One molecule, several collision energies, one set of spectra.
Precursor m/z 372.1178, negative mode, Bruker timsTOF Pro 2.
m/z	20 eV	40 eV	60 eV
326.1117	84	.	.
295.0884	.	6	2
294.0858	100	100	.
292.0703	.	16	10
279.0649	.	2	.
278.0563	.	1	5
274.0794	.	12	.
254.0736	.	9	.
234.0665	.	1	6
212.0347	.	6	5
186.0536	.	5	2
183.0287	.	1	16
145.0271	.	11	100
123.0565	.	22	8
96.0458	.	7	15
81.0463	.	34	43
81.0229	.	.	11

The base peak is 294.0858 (C14H11F3N3O-) when the collision energy is low and 145.0271 (C7H4F3-) when it is high.
{"adduct": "[M+HCOO]-", "fragments": "326.1117 C15H15F3N3O2-, 294.0858 C14H11F3N3O-, 292.0703 C14H9F3N3O-, 274.0794 C14H10F2N3O-, 145.0271 C7H4F3-, 123.0565 C6H7N2O-, 81.0463 C4H5N2-", "formula": "C15H16F3N3O2", "smiles": "COCC(NC(=O)c1cnn(C)c1)c1cccc(C(F)(F)F)c1", "name": "N-{2-methoxy-1-[3-(trifluoromethyl)phenyl]ethyl}-1-methyl-1H-pyrazole-4-carboxamide"}
